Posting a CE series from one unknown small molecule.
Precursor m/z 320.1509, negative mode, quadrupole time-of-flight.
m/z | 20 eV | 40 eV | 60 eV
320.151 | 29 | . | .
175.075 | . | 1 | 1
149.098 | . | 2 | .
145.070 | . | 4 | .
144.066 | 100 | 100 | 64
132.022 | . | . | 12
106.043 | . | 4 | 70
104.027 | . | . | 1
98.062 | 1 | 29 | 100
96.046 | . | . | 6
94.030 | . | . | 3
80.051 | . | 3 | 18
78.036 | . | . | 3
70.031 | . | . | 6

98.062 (C5H8NO-) becomes the base peak at high energy, while 144.066 (C6H10NO3-) holds that role at low energy.
Q: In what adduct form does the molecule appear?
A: [M-H]-
Q: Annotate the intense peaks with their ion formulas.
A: 144.066 C6H10NO3-, 132.022 C8H4O2-, 106.043 C7H6O-, 98.062 C5H8NO-, 80.051 C5H6N-
Q: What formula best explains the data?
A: C17H23NO5
Q: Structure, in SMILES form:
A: CC(C)Oc1cccc(CC(=O)N2CCCC(O)(C(=O)O)C2)c1
